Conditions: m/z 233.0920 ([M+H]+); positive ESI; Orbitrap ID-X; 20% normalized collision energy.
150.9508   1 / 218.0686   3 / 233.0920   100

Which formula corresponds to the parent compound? C12H12N2O3. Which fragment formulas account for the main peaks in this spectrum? 218.0686 C11H10N2O3+. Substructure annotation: carboxylic acid, methoxy, benzene ring, pyrazole. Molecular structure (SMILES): COc1ccc(C(=O)O)cc1-c1ccnn1C.
